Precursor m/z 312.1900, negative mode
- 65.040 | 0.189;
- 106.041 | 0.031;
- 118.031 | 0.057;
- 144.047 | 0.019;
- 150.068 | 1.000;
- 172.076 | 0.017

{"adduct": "[M-H]-", "candidate_formulas": "C13H26F3N3O2 (-1.4 ppm), C16H25F2N3O (+2.3 ppm), C10H28ClN7O2 (-6.5 ppm), C15H27N3O4 (-9.2 ppm); 15 CHNOPSFCl formulas within 10 ppm", "formula": "C16H25F2N3O", "fragments": "150.068 C7H8N3O-, 65.040 C5H5-", "smiles": "CC(C)Cn1ncc(NC(=O)CC2CC(F)(F)C2)c1C(C)C", "name": "2-(3,3-difluorocyclobutyl)-N-[1-(2-methylpropyl)-5-(propan-2-yl)-1H-pyrazol-4-yl]acetamide", "instrument": "Bruker timsTOF Pro 2", "collision_energy": "60 eV", "ccs": "180.8"}
